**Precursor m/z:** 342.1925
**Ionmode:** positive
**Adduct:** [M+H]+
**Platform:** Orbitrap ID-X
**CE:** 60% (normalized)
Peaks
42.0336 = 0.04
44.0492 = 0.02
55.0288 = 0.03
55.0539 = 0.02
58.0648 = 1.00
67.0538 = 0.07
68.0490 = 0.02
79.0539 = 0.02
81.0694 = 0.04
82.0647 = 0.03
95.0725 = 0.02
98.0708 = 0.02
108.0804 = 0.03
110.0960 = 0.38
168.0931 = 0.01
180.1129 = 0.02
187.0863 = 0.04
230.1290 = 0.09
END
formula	C18H23N5O2
fragments	230.1290 C13H16N3O+, 110.0960 C7H12N+, 81.0694 C6H9+, 67.0538 C5H7+, 58.0648 C3H8N+
rdbe	10
smiles	CC(C)c1noc(CN2CCCC(COc3cc(C#N)ccn3)C2)n1
